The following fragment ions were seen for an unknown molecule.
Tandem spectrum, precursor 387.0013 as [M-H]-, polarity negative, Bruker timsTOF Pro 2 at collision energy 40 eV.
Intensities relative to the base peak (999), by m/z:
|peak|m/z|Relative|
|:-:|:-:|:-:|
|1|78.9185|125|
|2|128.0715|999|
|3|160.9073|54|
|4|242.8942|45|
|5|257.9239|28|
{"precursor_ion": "C14H16BrN2O4S-", "fragments": "160.9073 C4H2BrS-, 128.0715 C6H10NO2-, 78.9185 Br-", "formula": "C14H17BrN2O4S", "groups": "carboxylic acid, amide, piperidine, thiophene, aryl bromide", "smiles": "O=C(c1ccc(Br)s1)N(C)CC(=O)N1CCC(C(=O)O)CC1", "name": "1-{2-[1-(5-bromothiophen-2-yl)-N-methylformamido]acetyl}piperidine-4-carboxylic acid"}
